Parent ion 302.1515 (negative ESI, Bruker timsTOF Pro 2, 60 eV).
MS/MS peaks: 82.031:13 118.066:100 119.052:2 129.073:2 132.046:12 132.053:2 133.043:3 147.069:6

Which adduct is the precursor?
[M-H]-
Neutral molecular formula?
C16H21N3O3
Give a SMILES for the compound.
C1(CC(=O)NCCc2ccc(NC(C)=O)cc2)CCC(=O)N1
Exam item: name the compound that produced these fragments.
N-[2-(4-acetamidophenyl)ethyl]-2-(5-oxopyrrolidin-2-yl)acetamide
